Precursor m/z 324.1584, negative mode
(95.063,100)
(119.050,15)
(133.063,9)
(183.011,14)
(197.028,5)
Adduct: [M-H]-
Neutral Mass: 325.1651
Candidate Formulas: C16H19N7O (+1.7 ppm), C16H27N3S2 (+3.2 ppm), C13H25F2N3O2S (+6.5 ppm), C12H25ClFN5O2 (-7.4 ppm); 32 CHNOPSFCl formulas within 10 ppm
Formula: C16H19N7O
Precursor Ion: C16H18N7O-
Smiles: Cc1cc(CC(C)NC(=O)Nc2cnn(-c3ccccn3)c2)n[nH]1
Instrument: Bruker timsTOF Pro 2
Collision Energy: 60 eV
Ccs: 196.3
